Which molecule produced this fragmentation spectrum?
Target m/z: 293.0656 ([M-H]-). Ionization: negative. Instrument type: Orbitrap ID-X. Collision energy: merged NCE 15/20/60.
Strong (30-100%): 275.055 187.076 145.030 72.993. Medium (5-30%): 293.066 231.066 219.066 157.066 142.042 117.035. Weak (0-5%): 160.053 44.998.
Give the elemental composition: C14H14O7. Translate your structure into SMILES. COc1cc(OC)c2c(=O)oc(CC(O)C(=O)O)cc2c1.
